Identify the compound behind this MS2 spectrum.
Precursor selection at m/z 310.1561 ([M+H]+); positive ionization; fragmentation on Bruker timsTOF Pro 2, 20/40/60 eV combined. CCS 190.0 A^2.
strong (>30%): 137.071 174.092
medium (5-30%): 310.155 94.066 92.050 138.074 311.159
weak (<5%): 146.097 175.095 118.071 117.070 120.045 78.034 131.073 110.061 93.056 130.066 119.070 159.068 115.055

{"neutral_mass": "309.1477", "formula": "C18H19N3O2", "smiles": "Cc1ccc(C(=O)NC(C)c2ccc3c(c2)CC(=O)N3C)cn1", "name": "6-methyl-N-[1-(1-methyl-2-oxo-2,3-dihydro-1H-indol-5-yl)ethyl]pyridine-3-carboxamide"}
